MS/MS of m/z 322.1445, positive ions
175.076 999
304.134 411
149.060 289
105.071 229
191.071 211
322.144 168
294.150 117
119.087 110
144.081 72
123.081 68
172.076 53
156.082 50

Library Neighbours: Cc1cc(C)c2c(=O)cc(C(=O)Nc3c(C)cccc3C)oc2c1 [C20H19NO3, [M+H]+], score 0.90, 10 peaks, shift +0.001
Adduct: [M+H]+
Neutral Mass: 321.1365
Formula: C20H19NO3
Fragments: 304.134 C20H18NO2+, 294.150 C19H20NO2+, 175.076 C11H11O2+, 172.076 C11H10NO+, 105.071 C8H9+
Rdbe: 12
Smiles: Cc1cccc(C)c1NC(=O)c1cc(=O)c2ccc(C)c(C)c2o1
Name: N-(2,6-dimethylphenyl)-7,8-dimethyl-4-oxo-4H-chromene-2-carboxamide
Instrument: Bruker timsTOF Pro 2
Collision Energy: 40 eV
Ccs: 268.1
